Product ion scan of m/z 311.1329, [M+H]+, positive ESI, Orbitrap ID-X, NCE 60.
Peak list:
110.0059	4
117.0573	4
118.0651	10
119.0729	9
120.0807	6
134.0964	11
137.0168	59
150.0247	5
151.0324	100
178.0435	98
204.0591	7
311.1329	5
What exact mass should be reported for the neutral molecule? 310.1252. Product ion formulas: 204.0591 C10H10N3S+; 178.0435 C8H8N3S+; 137.0168 C6H5N2S+; 134.0964 C9H12N+; 120.0807 C8H10N+; 119.0729 C8H9N+; 118.0651 C8H8N+; 117.0573 C8H7N+. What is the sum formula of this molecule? C17H18N4S. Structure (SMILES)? Cc1cccc(N2CCN(c3ncnc4ccsc34)CC2)c1. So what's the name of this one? 1-(3-methylphenyl)-4-{thieno[3,2-d]pyrimidin-4-yl}piperazine.
